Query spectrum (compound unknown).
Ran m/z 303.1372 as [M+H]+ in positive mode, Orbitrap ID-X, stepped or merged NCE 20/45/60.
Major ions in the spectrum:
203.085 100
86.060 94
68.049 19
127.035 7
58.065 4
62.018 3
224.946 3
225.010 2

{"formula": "C13H22N2O4S", "groups": "amide; alcohol; carbamate; thioether; pyrrolidine", "smiles": "CC(C)(C)OC(=O)N1CC(O)CC1C(=O)N1CCSC1"}
